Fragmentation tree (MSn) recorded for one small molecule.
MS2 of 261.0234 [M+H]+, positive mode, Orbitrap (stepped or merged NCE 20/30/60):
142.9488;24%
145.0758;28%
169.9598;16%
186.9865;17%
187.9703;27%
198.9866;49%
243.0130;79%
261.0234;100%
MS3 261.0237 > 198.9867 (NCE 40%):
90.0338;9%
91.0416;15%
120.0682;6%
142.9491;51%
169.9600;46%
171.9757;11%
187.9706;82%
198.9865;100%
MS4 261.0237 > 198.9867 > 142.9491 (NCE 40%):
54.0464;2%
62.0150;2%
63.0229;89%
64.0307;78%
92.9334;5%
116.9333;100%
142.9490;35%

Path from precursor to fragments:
C9H14BrN2O2+ -(C2H6O2)-> C7H8BrN2+ -(C2H4N2)-> C5H4Br+
formula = C9H13BrN2O2
smiles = Cc1nc(NC(CO)CO)ccc1Br
